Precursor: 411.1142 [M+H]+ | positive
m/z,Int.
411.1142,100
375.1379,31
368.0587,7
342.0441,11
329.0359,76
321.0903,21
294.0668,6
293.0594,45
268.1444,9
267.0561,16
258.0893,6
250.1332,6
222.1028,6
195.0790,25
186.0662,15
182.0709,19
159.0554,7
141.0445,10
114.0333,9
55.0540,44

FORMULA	C22H20Cl2N4
PRECURSOR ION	C22H21Cl2N4+
SMILES	Clc1ccc(Nc2nc3ccccc3c3nc(C4CCCCC4)[nH]c23)cc1Cl
INSTRUMENT	Orbitrap ID-X
COLLISION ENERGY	60% (normalized)
